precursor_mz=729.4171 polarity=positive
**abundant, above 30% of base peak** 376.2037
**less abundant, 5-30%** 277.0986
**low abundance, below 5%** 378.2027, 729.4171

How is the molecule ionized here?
[2M+Na]+
What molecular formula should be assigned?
C18H31N3O2S
Any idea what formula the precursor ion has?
C36H62N6NaO4S2+
Which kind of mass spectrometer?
Bruker timsTOF Pro 2
Energy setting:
20/40/60 eV combined
CCS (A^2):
267.4
